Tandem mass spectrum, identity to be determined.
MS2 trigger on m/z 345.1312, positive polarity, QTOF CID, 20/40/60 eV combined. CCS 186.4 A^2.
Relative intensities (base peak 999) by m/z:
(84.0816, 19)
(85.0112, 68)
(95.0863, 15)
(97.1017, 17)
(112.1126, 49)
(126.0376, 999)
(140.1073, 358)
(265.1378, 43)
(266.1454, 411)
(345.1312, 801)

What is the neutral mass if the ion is [M+H]+? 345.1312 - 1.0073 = 344.1239 Da.
Considering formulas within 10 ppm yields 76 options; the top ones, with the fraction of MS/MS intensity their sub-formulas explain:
C10H19F3N6O2S -0.9 ppm, 78%
C11H23F2N4O2PS -2.4 ppm, 78%
C12H23ClF2N4OS -2.9 ppm, 78%
C15H24N2O3S2 +3.2 ppm, 98%
C13H21FN6S2 -4.0 ppm, 78%
Best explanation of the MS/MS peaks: C15H24N2O3S2 (+3.2 ppm, RDBE 5).
Reading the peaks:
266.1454 C14H22N2OS+, loss of CH3O2S
265.1378 C14H21N2OS+, loss of CH4O2S
140.1073 C8H14NO+, loss of C7H11NO2S2
126.0376 C6H8NS+, loss of C9H17NO3S
112.1126 C7H14N+, loss of C8H11NO3S2
Fragment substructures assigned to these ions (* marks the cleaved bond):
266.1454 *Cc1nc(C)c(CC(=O)N2CCCCCCC2)s1
265.1378 *Cc1nc(C)c(CC(=O)N2CCCCCCC2)s1
140.1073 *C(=O)N1CCCCCCC1
126.0376 *Cc1nc(C)c(C*)s1
Compound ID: 1-(azocan-1-yl)-2-[2-(methanesulfonylmethyl)-4-methyl-1,3-thiazol-5-yl]ethan-1-one; molecular formula C15H24N2O3S2; SMILES C1CCCCCCN1C(=O)Cc1sc(CS(C)(=O)=O)nc1C
